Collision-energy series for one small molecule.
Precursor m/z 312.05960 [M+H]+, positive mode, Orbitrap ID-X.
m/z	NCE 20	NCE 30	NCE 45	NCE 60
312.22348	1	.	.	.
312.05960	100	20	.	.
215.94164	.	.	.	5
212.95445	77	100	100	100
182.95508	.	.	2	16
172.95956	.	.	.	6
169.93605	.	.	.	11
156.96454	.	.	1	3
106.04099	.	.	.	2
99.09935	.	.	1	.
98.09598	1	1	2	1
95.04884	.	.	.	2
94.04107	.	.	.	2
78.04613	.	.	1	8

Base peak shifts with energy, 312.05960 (C14H19BrNO2+) first, then 212.95445 (C8H6BrO2+) at the top of the ramp.
Write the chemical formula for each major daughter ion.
212.95445 C8H6BrO2+; 169.93605 C6H3BrO+
MolecularFormula:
C14H18BrNO2
Translate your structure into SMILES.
COc1ccc(Br)cc1C(=O)N1CCCCCC1
